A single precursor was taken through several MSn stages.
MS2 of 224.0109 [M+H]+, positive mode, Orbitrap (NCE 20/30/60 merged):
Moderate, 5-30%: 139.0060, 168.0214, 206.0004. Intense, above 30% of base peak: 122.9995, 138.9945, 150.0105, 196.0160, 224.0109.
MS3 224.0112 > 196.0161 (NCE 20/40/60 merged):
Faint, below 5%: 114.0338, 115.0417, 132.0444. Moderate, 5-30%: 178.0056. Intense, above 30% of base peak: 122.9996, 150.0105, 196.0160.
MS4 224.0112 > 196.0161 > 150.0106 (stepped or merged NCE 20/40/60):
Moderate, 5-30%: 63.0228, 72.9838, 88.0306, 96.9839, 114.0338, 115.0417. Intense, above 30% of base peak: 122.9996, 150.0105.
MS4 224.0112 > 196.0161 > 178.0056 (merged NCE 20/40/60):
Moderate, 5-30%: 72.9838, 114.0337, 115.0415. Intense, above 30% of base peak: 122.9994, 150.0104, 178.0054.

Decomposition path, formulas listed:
C10H7ClNO3+ -(CO)-> C9H7ClNO2+ -(CH2O2)-> C8H5ClN+
C10H7ClNO3+ -(CO)-> C9H7ClNO2+ -(H2O)-> C9H5ClNO+
{"formula": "C10H6ClNO3", "smiles": "O=C(O)c1ncoc1-c1ccccc1Cl"}
